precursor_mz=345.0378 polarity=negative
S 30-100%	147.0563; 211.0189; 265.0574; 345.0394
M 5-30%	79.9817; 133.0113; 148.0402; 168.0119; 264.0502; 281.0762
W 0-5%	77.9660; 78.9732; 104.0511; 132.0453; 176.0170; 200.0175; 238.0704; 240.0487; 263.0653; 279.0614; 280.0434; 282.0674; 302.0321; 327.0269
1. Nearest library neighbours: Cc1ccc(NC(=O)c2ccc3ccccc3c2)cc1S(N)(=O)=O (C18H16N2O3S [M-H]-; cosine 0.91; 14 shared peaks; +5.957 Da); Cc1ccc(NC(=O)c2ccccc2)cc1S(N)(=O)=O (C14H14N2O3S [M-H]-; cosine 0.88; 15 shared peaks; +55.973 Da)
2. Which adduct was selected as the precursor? [M-H]-
3. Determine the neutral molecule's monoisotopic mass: 346.0446
4. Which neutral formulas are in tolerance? C16H14N2O3S2 (+1.4 ppm), C13H10ClF3N4O2 (+1.8 ppm), C9H17ClFN4O3PS (+5.6 ppm), C8H13ClF2N6O3S (+7.0 ppm), C14H13F3N2OS2 (+8.5 ppm); 132 CHNOPSFCl formulas within 10 ppm
5. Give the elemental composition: C16H14N2O3S2
6. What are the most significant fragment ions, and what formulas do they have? 265.0574 C16H11NOS-, 264.0502 C16H10NOS-, 168.0119 C7H6NO2S-, 133.0113 C8H5S-, 79.9817 H2NO2S-
7. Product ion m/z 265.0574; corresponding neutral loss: H2NO2S
8. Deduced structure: Cc1ccc(NC(=O)c2ccc3sccc3c2)cc1S(N)(=O)=O
9. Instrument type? Bruker timsTOF Pro 2
10. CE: 40 eV
11. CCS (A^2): 183.5
